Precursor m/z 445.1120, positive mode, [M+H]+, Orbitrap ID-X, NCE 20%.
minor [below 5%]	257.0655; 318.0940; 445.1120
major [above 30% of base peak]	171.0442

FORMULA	C23H19ClF2N2O3
FRAGMENTS	318.0940 C17H14F2NO3+, 171.0442 C11H7O2+
SMILES	O=C(Nc1ccc(Cl)cc1)C1CN(C(=O)c2cccc(-c3ccco3)c2)CC(F)(F)C1
